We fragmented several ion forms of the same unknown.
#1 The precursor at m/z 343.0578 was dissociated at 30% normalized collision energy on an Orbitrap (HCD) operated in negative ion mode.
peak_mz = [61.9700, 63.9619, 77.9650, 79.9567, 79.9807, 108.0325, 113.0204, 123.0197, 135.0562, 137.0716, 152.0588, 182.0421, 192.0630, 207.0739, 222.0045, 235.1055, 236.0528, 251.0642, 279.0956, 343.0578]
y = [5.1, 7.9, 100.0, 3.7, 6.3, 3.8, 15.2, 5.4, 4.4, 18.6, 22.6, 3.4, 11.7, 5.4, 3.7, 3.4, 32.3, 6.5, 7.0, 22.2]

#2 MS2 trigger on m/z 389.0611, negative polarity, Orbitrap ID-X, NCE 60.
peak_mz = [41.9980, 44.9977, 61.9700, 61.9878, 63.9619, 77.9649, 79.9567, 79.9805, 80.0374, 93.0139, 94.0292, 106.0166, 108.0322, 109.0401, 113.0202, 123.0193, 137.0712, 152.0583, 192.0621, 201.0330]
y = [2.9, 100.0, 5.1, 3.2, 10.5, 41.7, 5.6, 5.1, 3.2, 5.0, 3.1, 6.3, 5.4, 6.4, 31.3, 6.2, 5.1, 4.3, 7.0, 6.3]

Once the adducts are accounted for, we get 344.0651 from 343.0578 as [M-H]-, 344.0629 from 389.0611 as [M+HCOO]-.
1. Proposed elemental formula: C14H14F2N2O4S
2. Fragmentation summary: from the [M+HCOO]- precursor, 192.0621 C11H8F2N-, 79.9567 O3S-, 77.9649 NO2S-, 63.9619 O2S-, 44.9977 CHO2-
3. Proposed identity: 3,5-DIFLUOROBENZYL 2-ETHYL-5-METHYL-2H-1,2,6-THIADIAZINE-4-CARBOXYLATE 1,1-DIOXIDE
4. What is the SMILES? C1(C)=NS(=O)(=O)N(CC)C=C1C(=O)OCc1cc(F)cc(F)c1
